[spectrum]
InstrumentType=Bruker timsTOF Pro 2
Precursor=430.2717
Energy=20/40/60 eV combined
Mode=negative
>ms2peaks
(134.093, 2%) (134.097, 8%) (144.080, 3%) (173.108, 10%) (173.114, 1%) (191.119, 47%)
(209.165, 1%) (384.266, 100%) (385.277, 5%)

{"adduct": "[M+HCOO]-", "candidate_formulas": "C23H35N3O2 (+1.5 ppm), C13H33F2N9O2 (+2.5 ppm), C22H40ClNO2 (-3.3 ppm), C21H34F3N3 (+7.8 ppm), C15H36FN5O5 (+9.0 ppm); 23 CHNOPSFCl formulas within 10 ppm", "formula": "C23H35N3O2", "fragments": "385.277 C23H35N3O2-; 384.266 C23H34N3O2-; 191.119 C11H15N2O-; 173.108 C11H13N2-; 134.097 C9H12N-", "groups": "amide; tertiary amine; benzene ring; pyrrolidine", "smiles": "Cc1cc(C)c(NC(=O)CNC(=O)CN2CCC3(CCCCCC3)C2)c(C)c1"}
